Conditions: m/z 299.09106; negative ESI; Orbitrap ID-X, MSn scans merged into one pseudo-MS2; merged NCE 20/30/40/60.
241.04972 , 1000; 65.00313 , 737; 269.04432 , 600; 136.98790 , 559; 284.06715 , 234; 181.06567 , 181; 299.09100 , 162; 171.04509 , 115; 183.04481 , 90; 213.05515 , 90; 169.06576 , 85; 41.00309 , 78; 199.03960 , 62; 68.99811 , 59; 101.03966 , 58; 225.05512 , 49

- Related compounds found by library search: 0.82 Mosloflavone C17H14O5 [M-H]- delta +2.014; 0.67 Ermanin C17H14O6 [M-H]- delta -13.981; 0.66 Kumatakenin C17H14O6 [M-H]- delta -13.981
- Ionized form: [M-H]-
- Monoisotopic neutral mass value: 300.0998
- Deduce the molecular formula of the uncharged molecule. C17H16O5
- Present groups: ketone, phenol, methoxy, benzene ring
- What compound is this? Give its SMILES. COc1cc(O)c(O)c(OC)c1C(=O)C=Cc1ccccc1
